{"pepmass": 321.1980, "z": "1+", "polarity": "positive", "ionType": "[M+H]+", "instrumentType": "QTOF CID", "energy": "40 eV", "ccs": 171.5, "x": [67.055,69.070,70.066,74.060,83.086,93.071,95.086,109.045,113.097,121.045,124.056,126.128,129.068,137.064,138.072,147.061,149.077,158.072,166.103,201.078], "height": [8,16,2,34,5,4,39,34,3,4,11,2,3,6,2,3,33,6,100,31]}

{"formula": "C18H25FN2O2", "smiles": "CC1(C)CC(NC(=O)NCC2(c3ccc(F)cc3)CC2)CCO1"}
